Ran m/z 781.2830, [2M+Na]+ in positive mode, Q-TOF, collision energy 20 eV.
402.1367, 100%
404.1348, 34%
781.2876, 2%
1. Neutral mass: 379.1463
2. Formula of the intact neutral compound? C19H23ClFN3O2
